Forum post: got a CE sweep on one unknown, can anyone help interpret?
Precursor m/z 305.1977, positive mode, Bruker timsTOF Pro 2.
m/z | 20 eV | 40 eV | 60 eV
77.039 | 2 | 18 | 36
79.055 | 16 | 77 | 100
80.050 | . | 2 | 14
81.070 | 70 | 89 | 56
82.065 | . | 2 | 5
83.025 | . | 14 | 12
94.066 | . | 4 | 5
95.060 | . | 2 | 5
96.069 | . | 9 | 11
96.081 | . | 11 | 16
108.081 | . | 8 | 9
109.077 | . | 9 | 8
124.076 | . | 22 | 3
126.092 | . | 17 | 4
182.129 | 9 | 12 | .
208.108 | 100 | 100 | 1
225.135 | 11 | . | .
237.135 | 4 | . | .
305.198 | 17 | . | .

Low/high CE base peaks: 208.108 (C10H14N3O2+) / 79.055 (C6H7+).
- Adduct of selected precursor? [M+H]+
- Molecular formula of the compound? C16H24N4O2
- What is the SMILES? Cc1noc(CC2CCCN(C(=O)NCC=CC3CC3)C2)n1
- Give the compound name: N-(3-cyclopropylprop-2-en-1-yl)-3-[(3-methyl-1,2,4-oxadiazol-5-yl)methyl]piperidine-1-carboxamide
